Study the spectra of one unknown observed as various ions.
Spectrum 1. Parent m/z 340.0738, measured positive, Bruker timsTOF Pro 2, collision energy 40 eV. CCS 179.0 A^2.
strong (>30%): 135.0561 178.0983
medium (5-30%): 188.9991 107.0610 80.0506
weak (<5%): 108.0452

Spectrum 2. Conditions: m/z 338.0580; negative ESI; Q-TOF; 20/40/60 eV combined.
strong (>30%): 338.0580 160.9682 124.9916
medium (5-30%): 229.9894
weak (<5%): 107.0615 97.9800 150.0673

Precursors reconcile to 339.0665 from 340.0738 as [M+H]+; 339.0653 from 338.0580 as [M-H]-.
Elemental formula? C14H15Cl2N5O
Annotated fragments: from the [M+H]+ precursor, 188.9991 C7H7Cl2N2+; 178.0983 C9H12N3O+; 135.0561 C7H7N2O+; 107.0610 C6H7N2+
What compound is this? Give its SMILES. CCc1ncncc1C(=O)NCCNc1ncc(Cl)cc1Cl
Compound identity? N-{2-[(3,5-dichloropyridin-2-yl)amino]ethyl}-4-ethylpyrimidine-5-carboxamide
